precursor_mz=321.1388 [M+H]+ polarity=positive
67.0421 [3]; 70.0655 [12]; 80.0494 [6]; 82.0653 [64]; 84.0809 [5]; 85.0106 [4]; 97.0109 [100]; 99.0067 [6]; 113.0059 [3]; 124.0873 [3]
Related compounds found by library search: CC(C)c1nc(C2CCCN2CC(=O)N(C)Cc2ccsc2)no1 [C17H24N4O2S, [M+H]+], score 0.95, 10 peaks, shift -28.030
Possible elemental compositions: C11H23ClF2N2O4 (+0.3 ppm), C15H20N4O2S (+2.6 ppm), C8H20F3N6O2P (-6.9 ppm); 48 CHNOPSFCl formulas within 10 ppm
Neutral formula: C15H20N4O2S
Note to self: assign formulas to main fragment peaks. 97.0109 C5H5S+; 84.0809 C5H10N+; 82.0653 C5H8N+; 80.0494 C5H6N+; 70.0655 C4H8N+
Write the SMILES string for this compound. Cc1nc(C2CCCN2CC(=O)N(C)Cc2ccsc2)no1
Which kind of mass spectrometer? Bruker timsTOF Pro 2
Collision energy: 60 eV
Collision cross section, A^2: 173.8
